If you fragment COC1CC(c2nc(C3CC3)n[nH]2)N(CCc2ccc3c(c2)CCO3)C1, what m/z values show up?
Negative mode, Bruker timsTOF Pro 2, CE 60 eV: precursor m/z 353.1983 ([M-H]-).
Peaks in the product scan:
strong (>30%): 133.051 [C6H5N4-] 134.072 [C7H8N3-] 173.083 [C9H9N4-]
medium (5-30%): 121.063 122.072 [C6H8N3-] 148.088 [C8H10N3-] 158.073 [C9H8N3-] 160.088 [C9H10N3-] 162.068 [C8H8N3O-] 175.099 [C9H11N4-] 185.085 [C10H9N4-] 189.116 [C10H13N4-]
weak (<5%): 91.031 [C5H3N2-] 104.038 [C6H4N2-] 107.048 145.066 [C10H9O-] 159.067 [C8H7N4-] 162.103 [C9H12N3-] 205.108 [C10H13N4O-] 207.126 [C10H15N4O-]
